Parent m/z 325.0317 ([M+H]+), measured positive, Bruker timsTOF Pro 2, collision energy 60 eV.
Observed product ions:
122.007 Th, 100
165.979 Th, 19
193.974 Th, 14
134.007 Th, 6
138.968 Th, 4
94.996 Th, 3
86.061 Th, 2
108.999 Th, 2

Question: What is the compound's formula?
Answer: C13H12N2O4S2
Question: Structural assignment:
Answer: O=C(O)C1COCCN1C(=O)c1csc(-c2cccs2)n1
